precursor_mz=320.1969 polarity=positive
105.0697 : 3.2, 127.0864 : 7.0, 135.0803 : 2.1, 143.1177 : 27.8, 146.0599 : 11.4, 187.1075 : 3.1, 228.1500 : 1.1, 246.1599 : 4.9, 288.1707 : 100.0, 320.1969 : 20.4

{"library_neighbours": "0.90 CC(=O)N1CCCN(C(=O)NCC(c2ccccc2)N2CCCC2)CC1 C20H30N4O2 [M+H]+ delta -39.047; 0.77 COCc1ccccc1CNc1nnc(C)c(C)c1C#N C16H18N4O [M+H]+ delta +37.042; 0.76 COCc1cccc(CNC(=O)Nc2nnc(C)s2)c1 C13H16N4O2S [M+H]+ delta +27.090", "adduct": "[M+H]+", "candidate_formulas": "C17H25N3O3 (+0.1 ppm), C15H27F2N3S (+0.8 ppm), C10H25N9OS (-2.0 ppm), C11H26N7O2P (+3.3 ppm); 8 CHNOPSFCl formulas within 5 ppm", "formula": "C17H25N3O3", "fragments": "288.1707 C16H22N3O2+, 146.0599 C9H8NO+, 143.1177 C7H15N2O+", "neutral_losses": "CH4O (methanol) to 288.1707", "smiles": "COCc1ccccc1CNC(=O)N1CCCN(C(C)=O)CC1", "instrument": "Orbitrap ID-X", "collision_energy": "NCE 15"}
